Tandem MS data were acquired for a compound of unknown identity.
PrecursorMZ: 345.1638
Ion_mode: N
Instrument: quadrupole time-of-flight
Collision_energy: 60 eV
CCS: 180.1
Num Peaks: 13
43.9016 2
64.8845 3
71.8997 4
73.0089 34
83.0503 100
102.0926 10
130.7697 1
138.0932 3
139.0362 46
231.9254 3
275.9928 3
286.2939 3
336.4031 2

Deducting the [M+HCOO]- adduct from the precursor gives 345.1638 - 44.9982 = 300.1656 Da.
Of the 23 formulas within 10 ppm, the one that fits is C15H22F2N2O2 (+2.2 ppm, RDBE 5).
Product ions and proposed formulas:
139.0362 C8H5F2-, loss of C8H18N2O4
102.0926 C5H12NO-, loss of C11H11F2NO3
83.0503 C5H7O-, loss of C11H16F2N2O3
73.0089 C6H-, loss of C10H22F2N2O4
Fragments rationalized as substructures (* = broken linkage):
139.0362 *C(C)c1ccc(F)c(F)c1
102.0926 *NC(C)C(C)CO
Note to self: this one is CC(CNC(=O)NC(C)C(C)CO)c1ccc(F)c(F)c1, C15H22F2N2O2.
